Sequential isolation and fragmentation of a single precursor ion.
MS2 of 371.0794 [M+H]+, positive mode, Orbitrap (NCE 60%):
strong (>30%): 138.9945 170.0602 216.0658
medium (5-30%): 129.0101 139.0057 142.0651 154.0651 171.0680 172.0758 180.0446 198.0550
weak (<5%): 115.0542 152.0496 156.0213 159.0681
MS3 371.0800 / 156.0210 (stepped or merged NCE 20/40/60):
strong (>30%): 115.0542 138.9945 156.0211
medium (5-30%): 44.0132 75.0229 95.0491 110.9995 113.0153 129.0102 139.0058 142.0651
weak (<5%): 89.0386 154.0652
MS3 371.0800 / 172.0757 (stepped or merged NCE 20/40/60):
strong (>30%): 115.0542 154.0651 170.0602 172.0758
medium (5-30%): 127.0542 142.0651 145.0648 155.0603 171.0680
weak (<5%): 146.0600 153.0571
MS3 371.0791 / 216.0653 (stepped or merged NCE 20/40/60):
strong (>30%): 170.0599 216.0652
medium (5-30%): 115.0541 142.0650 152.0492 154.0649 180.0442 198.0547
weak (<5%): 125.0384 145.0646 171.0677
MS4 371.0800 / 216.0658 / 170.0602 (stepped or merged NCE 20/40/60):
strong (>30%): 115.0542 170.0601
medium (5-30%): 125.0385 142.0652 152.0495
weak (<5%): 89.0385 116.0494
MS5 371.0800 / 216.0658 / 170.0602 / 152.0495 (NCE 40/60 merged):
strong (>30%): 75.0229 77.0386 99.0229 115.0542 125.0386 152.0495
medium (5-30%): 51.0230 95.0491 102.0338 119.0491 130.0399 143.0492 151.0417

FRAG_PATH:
C19H16ClN2O4+, minus C12H9NO3 gives C7H7ClNO+
C19H16ClN2O4+, minus C8H6ClNO3 gives C11H10NO+
C19H16ClN2O4+, minus C7H6ClNO gives C12H10NO3+, minus CH2O2 gives C11H8NO+, minus H2O gives C11H6N+
1. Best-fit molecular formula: C19H15ClN2O4
2. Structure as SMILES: O=C(NC(Cc1cc(=O)[nH]c2ccccc12)C(=O)O)c1ccc(Cl)cc1
3. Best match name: rebamipide
